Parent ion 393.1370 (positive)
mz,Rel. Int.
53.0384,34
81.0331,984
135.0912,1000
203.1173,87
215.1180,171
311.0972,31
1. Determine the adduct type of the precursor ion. [M+H]+
2. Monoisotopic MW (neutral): 392.1307
3. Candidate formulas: C21H20N4O2S (-2.5 ppm), C13H22ClFN8OS (-3.2 ppm), C13H28Cl2FN4O2P (-3.5 ppm), C13H18F6N4O3 (+3.6 ppm); 78 CHNOPSFCl formulas within 5 ppm
4. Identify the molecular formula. C21H20N4O2S
5. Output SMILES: Cn1nc(CN(Cc2ccco2)C(=O)c2nc3ccccc3s2)c2c1CCC2
6. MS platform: Orbitrap ID-X
7. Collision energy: NCE 30
